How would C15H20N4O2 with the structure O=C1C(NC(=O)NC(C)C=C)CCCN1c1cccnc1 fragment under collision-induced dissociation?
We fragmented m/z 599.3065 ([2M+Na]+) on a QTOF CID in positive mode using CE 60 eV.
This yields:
over 30%: [311.147	136.039	192.113	218.094]
5 to 30%: [240.075	164.118	174.104	147.091	96.057	95.012]
Collision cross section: 233.8
